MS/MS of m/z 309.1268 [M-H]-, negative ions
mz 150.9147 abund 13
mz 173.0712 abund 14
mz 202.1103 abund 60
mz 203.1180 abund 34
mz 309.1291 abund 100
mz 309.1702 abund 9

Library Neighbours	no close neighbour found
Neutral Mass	310.1351
Formula	C15H22N2O3S
Smiles	CCCNS(=O)(=O)c1cc2c(cc1C)CCN2C(=O)CC
Name	5-METHYL-1-PROPANOYL-N-PROPYL-2,3-DIHYDRO-1H-INDOLE-6-SULFONAMIDE
Instrument	Orbitrap ID-X
Collision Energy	NCE 20/45/60 merged
